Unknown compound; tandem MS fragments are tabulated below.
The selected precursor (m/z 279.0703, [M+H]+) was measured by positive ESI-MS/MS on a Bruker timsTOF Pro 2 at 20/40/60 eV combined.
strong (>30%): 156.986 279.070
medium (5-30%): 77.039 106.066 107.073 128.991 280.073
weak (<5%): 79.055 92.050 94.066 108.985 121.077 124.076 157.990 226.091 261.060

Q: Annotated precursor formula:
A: C14H13ClFN2O+
Q: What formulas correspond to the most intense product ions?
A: 261.060 C14H11ClFN2+, 156.986 C7H3ClFO+, 128.991 C6H3ClF+, 106.066 C7H8N+, 94.066 C6H8N+
Q: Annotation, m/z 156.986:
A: C7H3ClFO+
Q: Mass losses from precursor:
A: H2O (water) to 261.060
Q: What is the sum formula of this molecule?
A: C14H12ClFN2O
Q: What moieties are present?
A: amide, benzene ring, pyridine, aryl fluoride, aryl chloride
Q: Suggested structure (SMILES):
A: Cc1ccc(CNC(=O)c2ccc(Cl)cc2F)cn1
